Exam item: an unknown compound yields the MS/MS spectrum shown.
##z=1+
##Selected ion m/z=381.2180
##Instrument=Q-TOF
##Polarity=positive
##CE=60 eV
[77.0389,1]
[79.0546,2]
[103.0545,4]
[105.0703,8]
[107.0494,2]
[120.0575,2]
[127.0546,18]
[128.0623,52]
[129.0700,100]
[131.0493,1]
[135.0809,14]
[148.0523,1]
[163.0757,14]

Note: [M+H]+ assumed; M = 381.2180 - 1.0073 = 380.2107 Da.
Formula: C23H28N2O3, +1.9 ppm, RDBE 11 (one of 53 candidates at 10 ppm).
The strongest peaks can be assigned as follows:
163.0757 C10H11O2+, loss of C13H18N2O
135.0809 C9H11O+, loss of C14H18N2O2
129.0700 C10H9+, loss of C13H20N2O3
128.0623 C10H8+, loss of C13H21N2O3
127.0546 C10H7+, loss of C13H22N2O3
Matched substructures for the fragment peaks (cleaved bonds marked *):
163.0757 *C1COc2ccc(OC)cc2C1
135.0809 *c1ccc2c(c1)CC(*)CO2
129.0700 *CC1(*)Cc2ccccc2C1
128.0623 *CC1(*)Cc2ccccc2C1
Solution: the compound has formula C23H28N2O3 and SMILES COc1ccc2c(c1)CC(C(=O)NCC1(N(C)C)Cc3ccccc3C1)CO2.
